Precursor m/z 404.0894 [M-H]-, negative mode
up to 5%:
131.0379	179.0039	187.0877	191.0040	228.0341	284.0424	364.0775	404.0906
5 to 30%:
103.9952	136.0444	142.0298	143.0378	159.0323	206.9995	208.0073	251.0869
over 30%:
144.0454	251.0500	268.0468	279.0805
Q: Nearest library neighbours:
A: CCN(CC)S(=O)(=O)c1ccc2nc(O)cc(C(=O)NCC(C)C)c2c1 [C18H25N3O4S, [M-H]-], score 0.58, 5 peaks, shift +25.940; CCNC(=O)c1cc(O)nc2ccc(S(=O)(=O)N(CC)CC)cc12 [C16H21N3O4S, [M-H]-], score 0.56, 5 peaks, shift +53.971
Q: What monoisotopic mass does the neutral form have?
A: 405.0970
Q: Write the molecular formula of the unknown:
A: C16H18F3N3O4S
Q: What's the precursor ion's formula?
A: C16H17F3N3O4S-
Q: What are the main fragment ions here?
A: 364.0775 C16H15FN3O4S-, 279.0805 C13H15N2O3S-, 251.0500 C11H11N2O3S-, 208.0073 C9H6NO3S-, 144.0454 C9H6NO-, 142.0298 C9H4NO-, 136.0444 C4H10NO2S-, 103.9952 C3F2NO-
Q: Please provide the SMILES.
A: CCN(CC)S(=O)(=O)c1ccc2nc(O)cc(C(=O)NCC(F)(F)F)c2c1
Q: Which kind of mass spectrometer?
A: Bruker timsTOF Pro 2
Q: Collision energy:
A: 40 eV
Q: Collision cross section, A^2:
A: 195.9
